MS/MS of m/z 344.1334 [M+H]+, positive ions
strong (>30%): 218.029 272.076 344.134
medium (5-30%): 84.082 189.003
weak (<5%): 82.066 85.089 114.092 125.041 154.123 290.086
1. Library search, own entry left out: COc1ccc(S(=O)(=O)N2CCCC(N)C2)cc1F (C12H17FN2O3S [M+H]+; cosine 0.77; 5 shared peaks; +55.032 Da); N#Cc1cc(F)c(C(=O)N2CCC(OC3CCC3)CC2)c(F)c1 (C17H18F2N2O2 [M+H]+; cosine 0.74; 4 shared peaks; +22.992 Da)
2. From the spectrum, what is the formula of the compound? C16H22FNO4S
3. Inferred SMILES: COc1cc(S(=O)(=O)N2CCC(OCC3CC3)CC2)ccc1F
4. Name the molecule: 4-(cyclopropylmethoxy)-1-(4-fluoro-3-methoxybenzenesulfonyl)piperidine
5. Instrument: Bruker timsTOF Pro 2
6. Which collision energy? 20 eV
7. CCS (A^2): 178.2
